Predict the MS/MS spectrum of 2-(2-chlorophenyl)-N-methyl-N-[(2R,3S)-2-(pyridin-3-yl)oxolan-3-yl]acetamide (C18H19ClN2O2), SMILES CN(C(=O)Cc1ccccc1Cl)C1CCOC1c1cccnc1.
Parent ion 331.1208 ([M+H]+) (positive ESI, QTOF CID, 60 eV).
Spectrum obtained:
(77.040, 257); (79.043, 362); (80.051, 595); (91.055, 153); (103.055, 377); (118.066, 132); (121.066, 265); (125.016, 810); (130.066, 451); (131.051, 728); (133.053, 177); (148.077, 999)
